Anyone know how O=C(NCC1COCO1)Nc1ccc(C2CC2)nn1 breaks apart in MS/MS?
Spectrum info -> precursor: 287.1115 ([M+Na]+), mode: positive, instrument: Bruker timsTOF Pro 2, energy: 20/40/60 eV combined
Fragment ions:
#1 158.070 100 C7H9N3Na+
#2 287.111 47 C12H16N4NaO3+
#3 152.032 17 C5H7NNaO3+
#4 86.095 8
#5 91.055 5
#6 246.085 4
Collision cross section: 170.0
